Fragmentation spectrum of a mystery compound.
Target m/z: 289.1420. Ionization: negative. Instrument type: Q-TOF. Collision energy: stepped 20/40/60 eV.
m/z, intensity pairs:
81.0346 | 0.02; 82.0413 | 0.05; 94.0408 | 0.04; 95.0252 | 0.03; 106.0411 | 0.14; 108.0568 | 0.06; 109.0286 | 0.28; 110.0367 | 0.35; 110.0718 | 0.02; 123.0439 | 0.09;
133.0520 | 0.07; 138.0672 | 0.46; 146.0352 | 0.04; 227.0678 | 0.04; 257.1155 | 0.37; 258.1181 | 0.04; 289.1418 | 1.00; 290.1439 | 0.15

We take [M-H]-, so the intact neutral weighs 289.1420 + 1.0073 = 290.1493 Da.
Formula: C13H18N6O2, +0.5 ppm, RDBE 8 (one of 23 candidates at 10 ppm).
Fragment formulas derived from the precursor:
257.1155 C12H13N6O-, loss of methanol (CH4O)
138.0672 C6H8N3O-, loss of C7H9N3O
133.0520 C6H5N4-, loss of C7H12N2O2
110.0367 C4H4N3O-, loss of C9H13N3O
106.0411 C5H4N3-, loss of C8H13N3O2
Cleaved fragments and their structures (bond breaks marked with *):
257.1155 *C1CC(c2ncn[nH]2)N(c2cncc(OCC)n2)C1
133.0520 *C1CC(c2ncn[nH]2)N(*)C1
Output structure CCOc1cncc(N2CC(OC)CC2c2ncn[nH]2)n1, formula C13H18N6O2.
